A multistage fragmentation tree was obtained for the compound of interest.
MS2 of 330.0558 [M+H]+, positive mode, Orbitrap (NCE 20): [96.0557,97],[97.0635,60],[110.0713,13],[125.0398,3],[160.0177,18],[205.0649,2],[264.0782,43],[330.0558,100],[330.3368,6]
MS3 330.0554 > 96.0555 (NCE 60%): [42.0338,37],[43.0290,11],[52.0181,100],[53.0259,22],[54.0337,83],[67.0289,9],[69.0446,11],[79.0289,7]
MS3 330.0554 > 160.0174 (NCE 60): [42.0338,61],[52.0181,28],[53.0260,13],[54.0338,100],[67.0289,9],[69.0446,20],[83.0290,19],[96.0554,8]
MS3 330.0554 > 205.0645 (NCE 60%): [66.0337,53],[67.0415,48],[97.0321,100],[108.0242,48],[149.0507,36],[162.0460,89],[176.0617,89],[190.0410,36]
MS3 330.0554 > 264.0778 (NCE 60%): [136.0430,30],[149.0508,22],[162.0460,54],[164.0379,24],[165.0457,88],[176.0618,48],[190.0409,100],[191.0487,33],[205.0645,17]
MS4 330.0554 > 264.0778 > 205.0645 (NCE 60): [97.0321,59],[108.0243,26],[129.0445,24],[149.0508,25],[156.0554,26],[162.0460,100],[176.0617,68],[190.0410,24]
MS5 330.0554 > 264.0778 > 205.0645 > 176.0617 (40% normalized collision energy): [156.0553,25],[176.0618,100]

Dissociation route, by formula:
C12H13FN3O5S+ -(C8H7FO5S)-> C4H6N3+
C12H13FN3O5S+ -(C8H7FO3)-> C4H6N3O2S+
formula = C12H12FN3O5S
smiles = Cn1ccc(NS(=O)(=O)c2ccc(OCC(=O)O)c(F)c2)n1
